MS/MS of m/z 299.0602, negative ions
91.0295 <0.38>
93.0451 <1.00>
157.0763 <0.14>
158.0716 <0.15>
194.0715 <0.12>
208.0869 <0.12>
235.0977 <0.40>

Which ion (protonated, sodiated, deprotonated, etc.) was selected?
[M-H]-
Which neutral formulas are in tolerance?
C12H14FN2O4P (-0.2 ppm), C14H12N4O2S (-2.1 ppm), C8H15Cl2FN6O (+2.1 ppm), C16H13ClN2O2 (+3.1 ppm), C14H9F5N2 (-3.7 ppm); 23 CHNOPSFCl formulas within 5 ppm
Anyone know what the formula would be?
C14H12N4O2S
Structural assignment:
O=S(=O)(Nc1ccccn1)c1ccc(-n2cccn2)cc1
Instrument:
Orbitrap ID-X
Collision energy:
NCE 60%
